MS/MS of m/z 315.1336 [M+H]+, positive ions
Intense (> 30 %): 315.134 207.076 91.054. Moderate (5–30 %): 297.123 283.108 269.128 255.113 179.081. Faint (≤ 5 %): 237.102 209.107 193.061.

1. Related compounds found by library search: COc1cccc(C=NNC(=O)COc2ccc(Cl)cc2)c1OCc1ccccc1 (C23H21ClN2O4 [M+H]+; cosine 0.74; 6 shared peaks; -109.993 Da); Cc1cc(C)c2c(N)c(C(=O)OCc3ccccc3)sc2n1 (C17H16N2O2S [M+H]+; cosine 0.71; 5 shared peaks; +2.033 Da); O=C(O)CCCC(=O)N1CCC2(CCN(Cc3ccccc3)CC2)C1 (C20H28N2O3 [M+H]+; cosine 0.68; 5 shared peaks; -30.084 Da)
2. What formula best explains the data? C17H18N2O4
3. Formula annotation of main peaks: 207.076 C10H11N2O3+; 179.081 C9H11N2O2+; 91.054 C7H7+
4. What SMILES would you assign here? COC(=O)C(=Cc1cnc(C)n1Cc1ccccc1)CC(=O)O
5. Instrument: Orbitrap ID-X
6. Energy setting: NCE 20%
